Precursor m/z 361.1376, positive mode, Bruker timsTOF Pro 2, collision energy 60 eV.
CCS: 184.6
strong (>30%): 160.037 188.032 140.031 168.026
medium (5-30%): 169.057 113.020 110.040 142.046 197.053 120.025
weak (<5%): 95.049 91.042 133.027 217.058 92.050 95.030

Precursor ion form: [M+H]+
Which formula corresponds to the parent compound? C16H19F3N2O4
Structure, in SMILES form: C(F)(F)(F)c1ccc(C(=O)NCC(C(=O)O)C2CCOCC2)c(C)n1
